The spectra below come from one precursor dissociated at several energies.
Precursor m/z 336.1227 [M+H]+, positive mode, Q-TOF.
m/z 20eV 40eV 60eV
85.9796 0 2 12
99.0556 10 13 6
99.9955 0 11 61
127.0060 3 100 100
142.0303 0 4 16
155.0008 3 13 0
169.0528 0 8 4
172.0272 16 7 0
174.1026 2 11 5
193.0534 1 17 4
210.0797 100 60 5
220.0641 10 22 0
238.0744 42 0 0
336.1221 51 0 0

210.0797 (C10H13ClN3+) rules the low-energy spectrum, and 127.0060 (C5H4ClN2+) rules the high-energy one.
1. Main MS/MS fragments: 238.0744 C11H13ClN3O+, 220.0641 C11H11ClN3+, 210.0797 C10H13ClN3+, 174.1026 C10H12N3+, 172.0272 C6H7ClN3O+, 155.0008 C6H4ClN2O+, 127.0060 C5H4ClN2+, 99.0556 C4H7N2O+
2. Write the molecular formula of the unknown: C15H18ClN5O2
3. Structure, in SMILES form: Cc1ncc(Cl)c(C(=O)NC2CCCC2Oc2cnn(C)c2)n1
